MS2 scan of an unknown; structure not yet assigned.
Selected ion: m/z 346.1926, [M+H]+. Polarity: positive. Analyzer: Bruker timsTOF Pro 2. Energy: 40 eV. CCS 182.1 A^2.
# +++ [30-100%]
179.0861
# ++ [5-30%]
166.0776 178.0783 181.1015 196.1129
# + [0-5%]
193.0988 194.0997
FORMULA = C22H23N3O
GROUPS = amide; benzene ring; imidazole
SMILES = O=C(NCc1ccccc1-c1ccc(Cn2ccnc2)cc1)C1CCC1
NAME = N-({4'-[(1H-imidazol-1-yl)methyl]-[1,1'-biphenyl]-2-yl}methyl)cyclobutanecarboxamide
